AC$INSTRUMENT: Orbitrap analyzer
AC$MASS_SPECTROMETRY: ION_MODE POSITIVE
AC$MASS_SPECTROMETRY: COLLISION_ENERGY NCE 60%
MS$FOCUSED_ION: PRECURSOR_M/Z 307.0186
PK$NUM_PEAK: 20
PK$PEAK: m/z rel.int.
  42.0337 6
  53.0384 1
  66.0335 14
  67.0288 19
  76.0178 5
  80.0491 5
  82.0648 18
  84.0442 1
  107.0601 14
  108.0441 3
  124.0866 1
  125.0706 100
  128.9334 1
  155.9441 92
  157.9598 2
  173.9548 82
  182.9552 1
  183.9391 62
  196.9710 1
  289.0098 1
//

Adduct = [M+H]+
Formula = C12H11BrN4O
Smiles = Cc1cc(C)nc(NC(=O)c2cncc(Br)c2)n1
